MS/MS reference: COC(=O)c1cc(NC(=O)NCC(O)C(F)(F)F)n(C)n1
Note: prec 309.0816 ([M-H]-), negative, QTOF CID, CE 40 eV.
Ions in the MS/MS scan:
68.997(7) / 84.010(27) / 106.011(10) / 126.017(3) / 139.038(45) / 152.046(4) / 154.012(38) / 154.062(100)
CCS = 166.0
